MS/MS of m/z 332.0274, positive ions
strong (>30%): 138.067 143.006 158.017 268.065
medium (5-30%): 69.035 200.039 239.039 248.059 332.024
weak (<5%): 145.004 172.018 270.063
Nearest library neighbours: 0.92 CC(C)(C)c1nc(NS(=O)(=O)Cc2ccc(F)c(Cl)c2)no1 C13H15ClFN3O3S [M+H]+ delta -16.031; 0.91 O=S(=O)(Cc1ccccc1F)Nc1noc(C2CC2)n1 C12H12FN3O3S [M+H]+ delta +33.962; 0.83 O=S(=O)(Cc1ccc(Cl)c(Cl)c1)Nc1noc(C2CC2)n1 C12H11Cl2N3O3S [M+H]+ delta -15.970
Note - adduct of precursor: [M+H]+
Candidate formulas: C12H11ClFN3O3S (+2.3 ppm), C10H10FN5O3S2 (-2.4 ppm), C12H5N5O7 (+3.7 ppm); 98 CHNOPSFCl formulas within 10 ppm
Which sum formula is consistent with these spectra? C12H11ClFN3O3S
Precursor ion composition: C12H12ClFN3O3S+
Fragment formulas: 143.006 C7H5ClF+
Suggested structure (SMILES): C1(c2nc(NS(=O)(=O)Cc3ccc(F)c(Cl)c3)no2)CC1
Instrument: Bruker timsTOF Pro 2
CE: 20 eV
Collision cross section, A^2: 161.0
